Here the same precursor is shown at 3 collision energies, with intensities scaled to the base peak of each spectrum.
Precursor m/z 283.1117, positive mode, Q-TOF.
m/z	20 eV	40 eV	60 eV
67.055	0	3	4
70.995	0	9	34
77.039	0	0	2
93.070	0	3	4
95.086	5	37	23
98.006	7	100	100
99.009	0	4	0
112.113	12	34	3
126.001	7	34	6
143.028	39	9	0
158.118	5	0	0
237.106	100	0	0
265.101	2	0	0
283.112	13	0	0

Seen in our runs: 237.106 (C12H17N2OS+) tops the low-energy scan, 98.006 (C4H4NS+) tops the high-energy scan.
1. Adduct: [M+H]+
2. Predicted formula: C13H18N2O3S
3. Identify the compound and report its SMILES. O=C(Cc1cscn1)NC(C(=O)O)C1CCCCC1
